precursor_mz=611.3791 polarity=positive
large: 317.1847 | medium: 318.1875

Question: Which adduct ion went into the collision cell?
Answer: [2M+Na]+
Question: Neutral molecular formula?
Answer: C16H26N2O3
Question: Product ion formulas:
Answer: 317.1847 C16H26N2NaO3+
Question: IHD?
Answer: 5
Question: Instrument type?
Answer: Bruker timsTOF Pro 2
Question: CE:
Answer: 40 eV
Question: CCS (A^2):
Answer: 262.3
